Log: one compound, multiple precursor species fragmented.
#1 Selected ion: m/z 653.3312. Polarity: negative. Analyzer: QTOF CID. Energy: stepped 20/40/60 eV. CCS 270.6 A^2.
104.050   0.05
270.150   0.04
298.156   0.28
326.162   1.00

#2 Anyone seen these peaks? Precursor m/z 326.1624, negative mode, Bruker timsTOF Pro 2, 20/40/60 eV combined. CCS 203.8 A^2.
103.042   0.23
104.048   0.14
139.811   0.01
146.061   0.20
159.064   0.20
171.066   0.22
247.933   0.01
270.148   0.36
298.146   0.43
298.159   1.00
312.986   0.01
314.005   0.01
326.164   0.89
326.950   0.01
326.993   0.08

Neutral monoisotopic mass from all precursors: 327.1692 from 653.3312 as [2M-H]-; 327.1697 from 326.1624 as [M-H]-.
1. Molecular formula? C17H21N5O2
2. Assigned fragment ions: from the [2M-H]- precursor, 326.162 C17H20N5O2-; 104.050 C7H6N-
3. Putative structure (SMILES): O=C(CC1CCC2(CCC2)CO1)Nc1cccc(-c2nnn[nH]2)c1
4. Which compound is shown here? 2-{6-oxaspiro[3.5]nonan-7-yl}-N-[3-(1H-1,2,3,4-tetrazol-5-yl)phenyl]acetamide
